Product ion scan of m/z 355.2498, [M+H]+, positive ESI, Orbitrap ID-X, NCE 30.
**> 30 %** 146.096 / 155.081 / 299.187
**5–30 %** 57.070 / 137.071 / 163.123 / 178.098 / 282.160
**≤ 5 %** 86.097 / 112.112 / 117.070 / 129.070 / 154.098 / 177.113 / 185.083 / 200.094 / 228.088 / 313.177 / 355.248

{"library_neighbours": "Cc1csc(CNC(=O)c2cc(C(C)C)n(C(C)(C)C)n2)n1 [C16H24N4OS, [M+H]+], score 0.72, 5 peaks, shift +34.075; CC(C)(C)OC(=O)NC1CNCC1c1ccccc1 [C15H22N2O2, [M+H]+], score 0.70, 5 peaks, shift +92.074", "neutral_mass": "354.2420", "formula": "C21H30N4O", "fragments": "299.187 C17H23N4O+; 282.160 C17H20N3O+; 178.098 C9H12N3O+; 177.113 C9H13N4+; 163.123 C10H15N2+; 146.096 C10H12N+; 137.071 C7H9N2O+; 57.070 C4H9+", "rdbe": "9", "smiles": "CC(C)c1cc(C(=O)N2CC(N)C(c3ccccc3)C2)nn1C(C)(C)C", "name": "(3S,4R)-1-[1-tert-butyl-5-(propan-2-yl)-1H-pyrazole-3-carbonyl]-4-phenylpyrrolidin-3-amine"}
